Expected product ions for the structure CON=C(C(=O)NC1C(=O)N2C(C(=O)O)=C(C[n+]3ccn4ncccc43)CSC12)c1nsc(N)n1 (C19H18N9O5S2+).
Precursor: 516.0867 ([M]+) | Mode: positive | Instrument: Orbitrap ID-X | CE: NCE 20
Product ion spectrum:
<x>112.021 120.055 139.032 157.018 167.027 242.034 250.021 325.053 369.043</x>
<int>3 100 5 3 28 3 2 7 10</int>
